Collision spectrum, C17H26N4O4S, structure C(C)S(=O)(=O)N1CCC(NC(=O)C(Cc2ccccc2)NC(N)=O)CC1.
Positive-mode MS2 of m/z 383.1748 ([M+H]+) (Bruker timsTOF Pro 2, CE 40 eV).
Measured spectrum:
strong (>30%): 120.081 176.075
medium (5-30%): 84.081 103.055 122.028 163.088 193.101
weak (<5%): 146.060
